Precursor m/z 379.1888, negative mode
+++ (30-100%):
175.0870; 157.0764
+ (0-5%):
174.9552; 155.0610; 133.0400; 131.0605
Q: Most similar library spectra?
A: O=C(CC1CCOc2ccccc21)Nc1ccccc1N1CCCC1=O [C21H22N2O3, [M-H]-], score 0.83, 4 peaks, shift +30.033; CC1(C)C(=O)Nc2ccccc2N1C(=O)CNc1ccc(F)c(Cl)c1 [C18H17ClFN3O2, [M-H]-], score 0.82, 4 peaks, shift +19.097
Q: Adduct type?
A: [M-H]-
Q: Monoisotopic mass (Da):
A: 380.1961
Q: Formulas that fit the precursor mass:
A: C20H24N6O2 (0.0 ppm), C22H27F3O2 (-0.6 ppm), C18H29N4O3P (-4.3 ppm); 32 CHNOPSFCl formulas within 5 ppm
Q: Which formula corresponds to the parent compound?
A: C20H24N6O2
Q: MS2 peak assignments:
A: 175.0870 C10H11N2O-, 157.0764 C10H9N2-
Q: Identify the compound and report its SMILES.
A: O=C(Nc1ccccc1N1CCCC1=O)NC1CCCN(c2ncccn2)C1
Q: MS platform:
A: Orbitrap ID-X
Q: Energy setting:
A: NCE 30
